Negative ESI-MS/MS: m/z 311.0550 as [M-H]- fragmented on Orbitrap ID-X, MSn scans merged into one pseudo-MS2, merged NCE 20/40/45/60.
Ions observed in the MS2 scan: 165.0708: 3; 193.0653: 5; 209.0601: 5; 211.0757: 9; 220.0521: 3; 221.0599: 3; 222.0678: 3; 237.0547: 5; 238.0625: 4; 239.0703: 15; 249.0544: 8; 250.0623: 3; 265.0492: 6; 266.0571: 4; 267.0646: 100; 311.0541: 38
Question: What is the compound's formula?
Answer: C17H12O6
Question: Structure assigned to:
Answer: KS IV
Question: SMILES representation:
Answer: c12cc(O)c(O)cc1cc(C(=O)O)cc2-c1ccc(O)c(O)c1
